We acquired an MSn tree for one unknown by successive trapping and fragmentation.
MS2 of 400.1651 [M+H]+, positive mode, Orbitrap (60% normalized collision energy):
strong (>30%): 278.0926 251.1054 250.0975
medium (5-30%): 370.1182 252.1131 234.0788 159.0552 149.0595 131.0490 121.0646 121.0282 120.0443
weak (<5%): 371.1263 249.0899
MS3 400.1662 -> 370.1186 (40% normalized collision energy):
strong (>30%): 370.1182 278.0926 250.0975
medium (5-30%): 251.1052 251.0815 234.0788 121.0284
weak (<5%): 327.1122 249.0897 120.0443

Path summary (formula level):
C24H22N3O3+ -(C2H6)-> C22H16N3O3+
State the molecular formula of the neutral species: C24H21N3O3. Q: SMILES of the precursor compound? CCOc1ccccc1C(=O)Nc1cccc(-n2c(C)nc3ccccc3c2=O)c1.
